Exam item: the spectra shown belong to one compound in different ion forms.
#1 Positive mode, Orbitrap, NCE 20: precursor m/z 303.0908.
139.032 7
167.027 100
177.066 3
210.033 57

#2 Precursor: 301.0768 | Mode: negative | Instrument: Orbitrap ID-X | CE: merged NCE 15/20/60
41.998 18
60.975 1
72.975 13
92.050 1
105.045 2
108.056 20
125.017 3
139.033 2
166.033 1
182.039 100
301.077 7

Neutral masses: 302.0835 from 303.0908 as [M+H]+; 302.0841 from 301.0768 as [M-H]-.
Elemental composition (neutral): C14H14N4O2S
Formula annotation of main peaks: from the [M-H]- precursor, 182.039 C7H8N3OS-, 72.975 C2HOS-, 41.998 CNO-
Structure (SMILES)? Cc1ccc(SCC(=O)NC(=O)Nc2ccccc2)nn1
